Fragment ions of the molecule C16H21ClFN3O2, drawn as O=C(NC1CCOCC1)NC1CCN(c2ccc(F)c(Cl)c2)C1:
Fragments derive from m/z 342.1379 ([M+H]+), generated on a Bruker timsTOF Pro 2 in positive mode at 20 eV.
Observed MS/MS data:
strong (>30%): 215.075 342.139
medium (5-30%): 198.049 241.055
weak (<5%): 102.092
